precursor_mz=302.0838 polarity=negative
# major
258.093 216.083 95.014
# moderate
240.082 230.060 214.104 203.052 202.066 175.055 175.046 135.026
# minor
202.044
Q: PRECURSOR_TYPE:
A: [M-H]-
Q: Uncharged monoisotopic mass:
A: 303.0907
Q: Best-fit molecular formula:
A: C16H14FNO4
Q: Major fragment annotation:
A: 258.093 C15H13FNO2-, 240.082 C15H11FNO-, 216.083 C13H11FNO-, 214.104 C14H13FN-, 203.052 C12H8FO2-, 202.044 C12H7FO2-, 135.026 C8H4FO-, 95.014 C5H3O2-
Q: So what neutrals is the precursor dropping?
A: CO2 (carbon dioxide) to 258.093
Q: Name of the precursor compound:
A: 5-{cyclopropyl[(3-fluorophenyl)methyl]carbamoyl}furan-2-carboxylic acid
Q: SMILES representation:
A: O=C(O)c1ccc(C(=O)N(Cc2cccc(F)c2)C2CC2)o1
Q: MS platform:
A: Bruker timsTOF Pro 2
Q: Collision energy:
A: 20 eV
Q: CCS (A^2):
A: 173.8
